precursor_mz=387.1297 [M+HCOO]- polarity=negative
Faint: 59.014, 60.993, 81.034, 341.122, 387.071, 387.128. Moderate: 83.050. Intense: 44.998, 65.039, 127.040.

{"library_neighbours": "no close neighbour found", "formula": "C16H22O8", "groups": "ester; lactone; alcohol", "smiles": "C(O)(C=CC(OC(C)=O)C(C)OC(C)=O)C(O)C1CC=CC(=O)O1", "name": "6-(1,2-Dihydroxy-5,6-diacetoxy-3-heptenyl)-5,6-dihydro-2H-pyran-2-one", "main_family": "Lamiaceae", "instrument": "Orbitrap ID-X", "collision_energy": "NCE 15/20/60 merged"}
